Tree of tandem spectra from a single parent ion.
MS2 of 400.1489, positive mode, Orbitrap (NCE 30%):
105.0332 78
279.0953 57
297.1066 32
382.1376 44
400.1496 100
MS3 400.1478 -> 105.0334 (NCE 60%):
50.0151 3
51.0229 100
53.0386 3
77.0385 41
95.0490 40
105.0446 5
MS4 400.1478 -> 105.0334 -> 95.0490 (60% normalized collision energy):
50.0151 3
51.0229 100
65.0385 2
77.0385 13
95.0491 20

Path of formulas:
C24H22N3OS+ -(C17H17N3S)-> C7H5O+
- Which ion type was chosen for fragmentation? [M+H]+
- What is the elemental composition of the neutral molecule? C24H21N3OS
- How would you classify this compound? Benzenoids > Benzene and substituted derivatives > Benzoic acids and derivatives
- Tentative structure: CCc1nc(-c2cccc(C)c2)c(-c2ccnc(NC(=O)c3ccccc3)c2)s1
